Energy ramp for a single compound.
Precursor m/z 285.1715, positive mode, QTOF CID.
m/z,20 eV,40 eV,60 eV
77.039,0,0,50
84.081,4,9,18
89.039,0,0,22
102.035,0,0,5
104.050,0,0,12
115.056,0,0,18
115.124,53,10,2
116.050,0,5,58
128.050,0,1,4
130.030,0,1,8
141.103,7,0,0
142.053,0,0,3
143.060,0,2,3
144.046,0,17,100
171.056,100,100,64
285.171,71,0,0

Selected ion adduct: [M+H]+
Determine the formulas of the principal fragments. 171.056 C10H7N2O+; 115.124 C6H15N2+; 84.081 C5H10N+; 77.039 C6H5+
From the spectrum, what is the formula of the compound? C16H20N4O
Which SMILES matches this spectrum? CNCC1CCN(C(=O)c2c[nH]nc2-c2ccccc2)C1
Name: methyl({[1-(3-phenyl-1H-pyrazole-4-carbonyl)pyrrolidin-3-yl]methyl})amine
